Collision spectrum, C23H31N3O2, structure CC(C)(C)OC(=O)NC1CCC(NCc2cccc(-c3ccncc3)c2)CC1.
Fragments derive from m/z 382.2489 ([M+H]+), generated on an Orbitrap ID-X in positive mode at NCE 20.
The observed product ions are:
81.0697 4% (C6H9+) / 98.0962 2% (C6H12N+) / 142.0861 100% (C7H12NO2+) / 168.0809 8% (C12H10N+) /
185.1073 19% (C12H13N2+) / 265.1699 3% (C18H21N2+) / 326.1862 82% (C19H24N3O2+) / 382.2487 35% (C23H32N3O2+)
